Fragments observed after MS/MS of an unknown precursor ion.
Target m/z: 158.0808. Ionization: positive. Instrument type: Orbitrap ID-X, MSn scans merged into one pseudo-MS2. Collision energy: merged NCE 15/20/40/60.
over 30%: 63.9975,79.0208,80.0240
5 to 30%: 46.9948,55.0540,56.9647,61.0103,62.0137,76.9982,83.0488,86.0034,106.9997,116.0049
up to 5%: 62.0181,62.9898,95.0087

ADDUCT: [M+H]+
NEUTRAL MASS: 157.0739
FRAGMENTS: 83.0488 C5H7O+; 55.0540 C4H7+
FORMULA: C7H11NO3
RDBE: 3
GROUPS: carboxylic acid; amide
SMILES: CC1CC1C(=O)NCC(=O)O
